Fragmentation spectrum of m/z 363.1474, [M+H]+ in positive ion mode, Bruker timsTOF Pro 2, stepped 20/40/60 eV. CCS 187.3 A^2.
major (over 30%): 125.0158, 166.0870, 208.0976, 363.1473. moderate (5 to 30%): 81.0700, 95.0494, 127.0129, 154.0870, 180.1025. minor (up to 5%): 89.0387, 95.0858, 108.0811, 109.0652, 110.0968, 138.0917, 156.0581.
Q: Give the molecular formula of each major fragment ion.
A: 208.0976 C11H14NO3+; 180.1025 C10H14NO2+; 166.0870 C9H12NO2+; 156.0581 C8H11ClN+; 154.0870 C8H12NO2+; 125.0158 C7H6Cl+; 95.0494 C6H7O+; 81.0700 C6H9+
Q: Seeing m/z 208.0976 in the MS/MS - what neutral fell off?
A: C8H10ClN
Q: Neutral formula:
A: C19H23ClN2O3
Q: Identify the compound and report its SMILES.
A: C1CCC2C(=O)N(CCC(=O)N(C)Cc3cccc(Cl)c3)C(=O)C2C1
